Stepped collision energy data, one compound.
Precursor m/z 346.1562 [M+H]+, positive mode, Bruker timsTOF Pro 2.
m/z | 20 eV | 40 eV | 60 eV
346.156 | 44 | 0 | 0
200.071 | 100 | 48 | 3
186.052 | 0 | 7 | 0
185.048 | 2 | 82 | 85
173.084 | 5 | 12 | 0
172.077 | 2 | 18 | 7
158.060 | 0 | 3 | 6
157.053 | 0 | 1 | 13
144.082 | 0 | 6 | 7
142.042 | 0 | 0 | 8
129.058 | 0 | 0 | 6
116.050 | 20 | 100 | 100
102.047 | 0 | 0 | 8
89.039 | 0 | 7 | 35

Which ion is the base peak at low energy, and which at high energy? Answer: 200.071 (C12H10NO2+) and 116.050 (C8H6N+), respectively.
{"fragments": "200.071 C12H10NO2+, 185.048 C11H7NO2+, 173.084 C11H11NO+, 172.077 C11H10NO+, 157.053 C10H7NO+, 116.050 C8H6N+, 89.039 C7H5+", "formula": "C21H19N3O2", "name": "N-[(4-cyanophenyl)methyl]-4-(2-methoxyphenyl)-N-methyl-1H-pyrrole-3-carboxamide", "smiles": "COc1ccccc1-c1c[nH]cc1C(=O)N(C)Cc1ccc(C#N)cc1"}
